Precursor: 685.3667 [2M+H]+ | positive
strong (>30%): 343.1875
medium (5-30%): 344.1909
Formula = C17H22N6O2
Precursor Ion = C34H45N12O4+
Fragments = 343.1875 C17H23N6O2+
Groups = amide, secondary amine, benzene ring, piperidine
Smiles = CCNC(=O)c1ccc(NC(=O)c2cn(C3CCNCC3)nn2)cc1
Instrument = Bruker timsTOF Pro 2
Collision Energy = 20 eV
Ccs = 274.0
